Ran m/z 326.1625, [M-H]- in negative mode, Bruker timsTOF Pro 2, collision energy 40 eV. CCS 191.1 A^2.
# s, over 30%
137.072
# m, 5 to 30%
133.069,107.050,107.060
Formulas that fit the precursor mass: C17H21N5O2 (+0.8 ppm), C13H26FNO7 (+1.4 ppm), C9H25N7O4S (+2.8 ppm), C12H21F4N5O (+4.7 ppm); 29 CHNOPSFCl formulas within 10 ppm. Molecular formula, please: C17H21N5O2. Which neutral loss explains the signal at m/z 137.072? C10H11N3O. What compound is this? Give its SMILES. O=C(Nc1ccc(N2CCCC2)cn1)c1c[nH]nc1C1CCOC1.
